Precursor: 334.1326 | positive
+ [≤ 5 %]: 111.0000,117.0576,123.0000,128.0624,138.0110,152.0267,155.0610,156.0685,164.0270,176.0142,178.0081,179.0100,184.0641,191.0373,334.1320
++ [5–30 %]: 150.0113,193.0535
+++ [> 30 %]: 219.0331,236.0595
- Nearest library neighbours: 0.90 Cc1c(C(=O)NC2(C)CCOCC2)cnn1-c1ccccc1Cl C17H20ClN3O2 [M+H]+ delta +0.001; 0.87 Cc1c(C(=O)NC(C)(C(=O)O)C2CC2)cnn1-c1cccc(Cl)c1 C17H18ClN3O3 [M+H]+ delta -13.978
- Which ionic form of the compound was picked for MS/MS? [M+H]+
- Formula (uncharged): C17H20ClN3O2
- Identify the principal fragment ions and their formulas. 236.0595 C11H11ClN3O+; 219.0331 C11H8ClN2O+; 193.0535 C10H10ClN2+
- Degree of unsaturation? 9
- Chemical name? 1-(4-chlorophenyl)-3-methyl-N-(4-methyloxan-4-yl)-1H-pyrazole-4-carboxamide
- Identify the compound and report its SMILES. Cc1nn(-c2ccc(Cl)cc2)cc1C(=O)NC1(C)CCOCC1
- Instrument: Bruker timsTOF Pro 2
- CE: 20/40/60 eV combined
